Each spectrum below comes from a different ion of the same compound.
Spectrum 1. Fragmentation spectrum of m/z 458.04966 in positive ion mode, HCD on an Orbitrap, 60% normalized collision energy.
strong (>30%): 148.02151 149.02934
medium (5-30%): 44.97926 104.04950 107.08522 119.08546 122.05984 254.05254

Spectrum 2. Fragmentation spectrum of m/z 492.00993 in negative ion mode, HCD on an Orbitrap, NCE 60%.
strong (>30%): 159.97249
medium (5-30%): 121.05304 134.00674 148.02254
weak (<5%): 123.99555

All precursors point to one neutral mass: 457.0424 from 458.04966 as [M+H]+; 457.0405 from 492.00993 as [M+Cl]-.
What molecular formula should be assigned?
C22H17Cl2N3O2S
Peak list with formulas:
from the [M+H]+ precursor, 149.02934 C8H7NS+; 148.02151 C8H6NS+; 122.05984 C7H8NO+; 104.04950 C7H6N+
Structure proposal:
Cc1cc(OCc2nc3ccccc3s2)ccc1NC(=O)Nc1ccc(Cl)c(Cl)c1
Substance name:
diflapolin
